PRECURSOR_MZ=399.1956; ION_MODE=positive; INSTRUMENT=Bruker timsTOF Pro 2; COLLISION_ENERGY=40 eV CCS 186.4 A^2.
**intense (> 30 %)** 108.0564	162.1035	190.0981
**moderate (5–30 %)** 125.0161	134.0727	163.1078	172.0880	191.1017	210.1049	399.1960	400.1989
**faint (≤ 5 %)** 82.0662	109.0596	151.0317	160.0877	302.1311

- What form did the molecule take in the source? [M+H]+
- Neutral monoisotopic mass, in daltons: 398.1873
- Give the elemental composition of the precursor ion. C22H28ClN4O+
- Determine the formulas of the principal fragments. 210.1049 C12H17ClN+; 190.0981 C10H12N3O+; 108.0564 C5H6N3+
- The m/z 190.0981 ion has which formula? C10H12N3O+
- Neutral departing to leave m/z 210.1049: C10H11N3O
- Any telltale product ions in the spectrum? 125.0161 = chlorobenzyl
- Which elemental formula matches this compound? C22H27ClN4O
- Compute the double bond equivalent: 11
- Functional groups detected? amide; aniline nitrogen; benzene ring; piperidine; aryl chloride
- Assigned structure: O=C(C1CCN(c2cnccn2)CC1)N1CCCCCC1c1ccc(Cl)cc1
